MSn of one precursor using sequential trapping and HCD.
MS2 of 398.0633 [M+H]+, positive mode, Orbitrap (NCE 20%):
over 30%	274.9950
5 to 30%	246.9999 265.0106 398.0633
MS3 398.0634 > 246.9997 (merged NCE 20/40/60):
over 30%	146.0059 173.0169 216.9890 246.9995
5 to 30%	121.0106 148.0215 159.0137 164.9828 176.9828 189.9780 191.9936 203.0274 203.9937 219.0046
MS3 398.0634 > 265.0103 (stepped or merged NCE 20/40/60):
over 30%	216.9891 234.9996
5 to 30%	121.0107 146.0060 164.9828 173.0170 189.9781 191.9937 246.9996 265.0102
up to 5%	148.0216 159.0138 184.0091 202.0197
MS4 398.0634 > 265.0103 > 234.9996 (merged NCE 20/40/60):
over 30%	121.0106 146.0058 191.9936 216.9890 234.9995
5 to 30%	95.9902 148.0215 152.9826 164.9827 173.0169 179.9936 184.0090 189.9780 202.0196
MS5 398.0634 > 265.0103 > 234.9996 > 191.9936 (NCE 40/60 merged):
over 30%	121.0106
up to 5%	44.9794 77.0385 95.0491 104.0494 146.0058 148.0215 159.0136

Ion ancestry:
C19H16N3O3S2+ -(C8H9NO2)-> C11H7N2OS2+
{"formula": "C19H15N3O3S2", "smiles": "COc1ccccc1NC(=O)Cn1cnc2scc(-c3cccs3)c2c1=O"}
